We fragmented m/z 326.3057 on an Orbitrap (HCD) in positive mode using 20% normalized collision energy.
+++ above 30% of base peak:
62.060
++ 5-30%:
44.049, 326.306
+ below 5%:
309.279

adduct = [M+H]+
formula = C20H39NO2
fragments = 309.279 C20H37O2+, 62.060 C2H8NO+, 44.049 C2H6N+
name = n-oleoylethanolamine
smiles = CCCCCCCCC=CCCCCCCCC(=O)NCCO
